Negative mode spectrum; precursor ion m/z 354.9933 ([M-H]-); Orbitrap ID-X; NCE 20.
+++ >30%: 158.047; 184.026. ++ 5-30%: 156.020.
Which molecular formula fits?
C14H9BrN6O
Compound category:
Benzenoids > Benzene and substituted derivatives > N-phenylureas
Identify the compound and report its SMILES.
n1[nH]nc2c(NC(=O)Nc3ccccc3Br)ccc(C#N)c12
